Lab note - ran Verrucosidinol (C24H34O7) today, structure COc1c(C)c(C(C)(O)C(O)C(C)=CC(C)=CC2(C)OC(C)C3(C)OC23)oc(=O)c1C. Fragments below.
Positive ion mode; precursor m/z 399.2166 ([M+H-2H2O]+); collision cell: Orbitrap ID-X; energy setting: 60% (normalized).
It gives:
m/e       RA        Annotation
155.0699  100       C8H11O3+
97.0645   68        C6H9O+
140.0465  45        C7H8O3+
43.0177   34        C2H3O+
109.0645  29        C7H9O+
81.0696   26        C6H9+
119.0851  22        C9H11+
105.0696  21        C8H9+
147.1164  18        C11H15+
67.0540   17        C5H7+
133.1006  15        C10H13+
91.0539   14        C7H7+
